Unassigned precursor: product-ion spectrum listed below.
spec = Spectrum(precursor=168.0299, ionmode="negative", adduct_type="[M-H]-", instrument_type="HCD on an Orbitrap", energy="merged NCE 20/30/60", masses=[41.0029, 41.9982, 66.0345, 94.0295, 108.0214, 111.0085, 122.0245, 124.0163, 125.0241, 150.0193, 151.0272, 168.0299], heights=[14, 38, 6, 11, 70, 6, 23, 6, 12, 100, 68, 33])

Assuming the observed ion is [M-H]-, M is 168.0299 + 1.0073 = 169.0372 Da.
Of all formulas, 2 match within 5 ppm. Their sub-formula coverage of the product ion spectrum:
C5H9F2NOS -0.7 ppm, 70%
C7H7NO4 -2.0 ppm, 100%
The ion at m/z 108.0214 discriminates the candidates: C7H7NO4 gives C6H4O2-, while C5H9F2NOS offers no subformula.
Scoring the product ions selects C7H7NO4 (mass error -2.0 ppm, RDBE 5).
The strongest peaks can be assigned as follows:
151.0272 C7H5NO3-, loss of HO
150.0193 C7H4NO3-, loss of water (H2O)
122.0245 C6H4NO2-, loss of CH2O2
108.0214 C6H4O2-, loss of CH2NO2
41.9982 CNO-, loss of C6H6O3; cyanate
Structural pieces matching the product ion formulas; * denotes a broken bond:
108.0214 *c1ccc(O)c(O)c1
We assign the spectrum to Didox, formula C7H7NO4, SMILES O=C(NO)c1ccc(O)c(O)c1.
